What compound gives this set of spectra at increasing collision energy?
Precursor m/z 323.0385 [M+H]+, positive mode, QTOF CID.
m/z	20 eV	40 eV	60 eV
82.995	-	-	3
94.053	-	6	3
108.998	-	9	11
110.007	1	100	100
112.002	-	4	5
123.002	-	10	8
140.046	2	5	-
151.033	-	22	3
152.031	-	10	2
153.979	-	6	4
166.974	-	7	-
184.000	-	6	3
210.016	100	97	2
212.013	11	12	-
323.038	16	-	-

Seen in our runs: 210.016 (C8H8N3S2+) tops the low-energy scan, 110.007 (C5H4NS+) tops the high-energy scan.
Assign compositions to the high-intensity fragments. 210.016 C8H8N3S2+; 110.007 C5H4NS+; 108.998 C5H3NS+. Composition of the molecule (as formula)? C11H10N6O2S2. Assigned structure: O=[N+]([O-])c1cnn(CCSc2nnc(-c3cccs3)[nH]2)c1.
